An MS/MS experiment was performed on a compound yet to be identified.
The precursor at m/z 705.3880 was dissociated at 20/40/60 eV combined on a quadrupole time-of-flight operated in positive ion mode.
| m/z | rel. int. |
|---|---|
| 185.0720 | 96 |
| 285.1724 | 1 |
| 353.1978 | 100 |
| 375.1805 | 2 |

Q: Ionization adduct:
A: [2M+H]+
Q: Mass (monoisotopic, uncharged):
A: 352.1899
Q: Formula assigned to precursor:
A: C40H49N8O4+
Q: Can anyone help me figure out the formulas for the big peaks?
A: 353.1978 C20H25N4O2+; 185.0720 C11H9N2O+
Q: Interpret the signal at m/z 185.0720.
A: C11H9N2O+
Q: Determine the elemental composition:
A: C20H24N4O2
Q: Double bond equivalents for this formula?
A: 11
Q: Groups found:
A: amide; benzene ring; piperidine; pyrazole
Q: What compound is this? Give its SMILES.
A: c1(C(=O)N2CCC(NC(=O)C3CC3)CC2)ccc(-n2cc(C)cn2)cc1
